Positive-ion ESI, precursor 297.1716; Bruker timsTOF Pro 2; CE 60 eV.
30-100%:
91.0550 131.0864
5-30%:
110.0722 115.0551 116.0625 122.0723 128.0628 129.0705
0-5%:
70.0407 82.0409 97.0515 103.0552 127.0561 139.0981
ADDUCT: [M+H]+
FORMULA: C17H20N4O
SMILES: O=C(NCc1nncn1C1CC1)C1CCCc2ccccc21
